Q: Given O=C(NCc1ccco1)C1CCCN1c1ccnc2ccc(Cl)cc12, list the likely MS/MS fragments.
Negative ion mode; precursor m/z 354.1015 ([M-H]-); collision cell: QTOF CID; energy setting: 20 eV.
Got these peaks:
strong (>30%): 231.0693 354.1015
medium (5-30%): 203.0371 229.0171 257.0478 326.0718
weak (<5%): 162.0120 195.0911
